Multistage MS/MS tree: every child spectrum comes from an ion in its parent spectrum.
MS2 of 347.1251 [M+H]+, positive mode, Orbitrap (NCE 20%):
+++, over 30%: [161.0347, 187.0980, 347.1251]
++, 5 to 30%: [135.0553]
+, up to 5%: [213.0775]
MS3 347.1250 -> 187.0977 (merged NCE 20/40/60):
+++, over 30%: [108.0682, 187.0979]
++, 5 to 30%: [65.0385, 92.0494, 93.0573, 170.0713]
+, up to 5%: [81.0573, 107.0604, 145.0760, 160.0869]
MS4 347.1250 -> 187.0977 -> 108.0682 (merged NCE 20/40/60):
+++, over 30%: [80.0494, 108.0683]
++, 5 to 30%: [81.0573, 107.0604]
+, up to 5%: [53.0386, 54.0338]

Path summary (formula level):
C18H15N6O2+ -(C8H4N2O2)-> C10H11N4+ -(C4H3N2)-> C6H8N2+
FORMULA	C18H14N6O2
NAME	5-(furan-2-yl)-N-{4-[(pyrimidin-2-yl)amino]phenyl}-1H-pyrazole-4-carboxamide
SMILES	O=C(Nc1ccc(Nc2ncccn2)cc1)c1cn[nH]c1-c1ccco1
